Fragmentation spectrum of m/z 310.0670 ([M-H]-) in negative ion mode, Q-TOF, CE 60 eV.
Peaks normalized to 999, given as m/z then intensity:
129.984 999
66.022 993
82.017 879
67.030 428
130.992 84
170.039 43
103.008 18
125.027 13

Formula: C13H14FN3O3S
Smiles: O=S(=O)(Nc1ccc(F)cc1OCC1CC1)c1cn[nH]c1
